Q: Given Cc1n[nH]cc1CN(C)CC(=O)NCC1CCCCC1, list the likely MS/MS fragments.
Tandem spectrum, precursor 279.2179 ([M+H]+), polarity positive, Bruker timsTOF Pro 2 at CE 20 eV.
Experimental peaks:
strong (>30%): 185.1657
medium (5-30%): 95.0610 114.1286
weak (<5%): 197.1649
CCS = 174.2
